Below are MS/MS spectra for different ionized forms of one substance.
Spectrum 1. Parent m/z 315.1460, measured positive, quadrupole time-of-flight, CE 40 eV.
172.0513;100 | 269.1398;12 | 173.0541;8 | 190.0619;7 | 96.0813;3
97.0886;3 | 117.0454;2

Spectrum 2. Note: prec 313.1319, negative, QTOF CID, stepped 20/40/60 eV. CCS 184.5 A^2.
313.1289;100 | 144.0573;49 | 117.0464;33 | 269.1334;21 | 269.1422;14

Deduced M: 314.1387 from 315.1460 as [M+H]+, 314.1392 from 313.1319 as [M-H]-.
formula: C16H18N4O3
fragments: from the [M+H]+ precursor, 269.1398 C15H17N4O+, 172.0513 C9H6N3O+
smiles: CC1(C(=O)O)CCCN(C(=O)c2ncn(-c3ccccc3)n2)C1
